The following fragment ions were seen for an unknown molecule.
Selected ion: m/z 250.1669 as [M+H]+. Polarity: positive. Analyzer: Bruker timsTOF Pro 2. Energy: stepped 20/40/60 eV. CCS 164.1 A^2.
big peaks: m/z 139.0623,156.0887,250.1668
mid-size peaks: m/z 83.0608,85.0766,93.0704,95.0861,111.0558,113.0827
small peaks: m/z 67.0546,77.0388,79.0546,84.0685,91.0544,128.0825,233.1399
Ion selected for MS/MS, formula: C12H20N5O+. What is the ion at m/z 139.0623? C5H7N4O+. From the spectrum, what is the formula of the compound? C12H19N5O. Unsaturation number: 6. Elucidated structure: Cc1c(NC(=O)NC2CC3(CCC3)C2)nnn1C. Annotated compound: 1-(1,5-dimethyl-1H-1,2,3-triazol-4-yl)-3-{spiro[3.3]heptan-2-yl}urea.
